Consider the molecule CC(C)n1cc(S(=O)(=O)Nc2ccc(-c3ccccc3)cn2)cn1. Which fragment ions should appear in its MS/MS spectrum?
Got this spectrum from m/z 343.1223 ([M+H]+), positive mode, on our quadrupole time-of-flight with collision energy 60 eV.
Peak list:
> 30 %	143.0736 / 169.0767 [C11H9N2+] / 170.0846 [C11H10N2+]
5–30 %	102.0468 / 115.0547 / 116.0615 / 117.0592 / 130.0659 / 130.9915 [C3H3N2O2S+] / 142.0655 / 154.0659 [C11H8N+]
≤ 5 %	153.0581 [C11H7N+]
CCS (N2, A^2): 187.2
